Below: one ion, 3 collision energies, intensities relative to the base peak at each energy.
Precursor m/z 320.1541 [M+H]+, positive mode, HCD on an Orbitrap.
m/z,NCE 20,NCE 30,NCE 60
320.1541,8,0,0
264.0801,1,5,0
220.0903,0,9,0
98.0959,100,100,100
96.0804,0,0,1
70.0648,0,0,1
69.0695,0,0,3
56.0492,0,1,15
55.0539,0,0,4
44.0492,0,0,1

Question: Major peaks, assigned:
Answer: 98.0959 C6H12N+, 56.0492 C3H6N+
Question: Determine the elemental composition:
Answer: C15H21N5OS
Question: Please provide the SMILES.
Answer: COc1ccc(-c2nnc(SCCN3CCCC3)n2N)cc1
